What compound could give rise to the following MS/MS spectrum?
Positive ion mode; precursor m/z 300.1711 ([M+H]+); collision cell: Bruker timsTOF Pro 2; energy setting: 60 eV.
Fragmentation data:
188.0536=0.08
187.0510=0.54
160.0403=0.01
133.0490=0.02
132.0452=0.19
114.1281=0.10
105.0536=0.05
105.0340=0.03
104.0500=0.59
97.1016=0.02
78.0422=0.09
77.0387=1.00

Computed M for [M+H]+: 300.1711 - 1.0073 = 299.1638
Against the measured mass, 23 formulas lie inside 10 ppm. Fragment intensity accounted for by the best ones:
C10H21N9S -0.8 ppm, 91%
C17H21N3O2 +1.5 ppm, 96%
C10H18FN9O +6.6 ppm, 93%
Consensus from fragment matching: C17H21N3O2 (+1.5 ppm error, RDBE 9).
Annotated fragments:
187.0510 C10H7N2O2+, loss of C7H15N
114.1281 C7H16N+, loss of C10H6N2O2
105.0340 C7H5O+, loss of C10H17N3O
104.0500 C7H6N+, loss of C10H16N2O2
77.0387 C6H5+, loss of C11H17N3O2; phenyl
Suggested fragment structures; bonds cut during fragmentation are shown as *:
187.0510 *C(=O)c1nn(-c2ccccc2)cc1O
114.1281 *N1C(C)CCC1CC
77.0387 *c1ccccc1
Candidate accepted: CCC1CCC(C)N1C(=O)c1nn(-c2ccccc2)cc1O, C17H21N3O2.
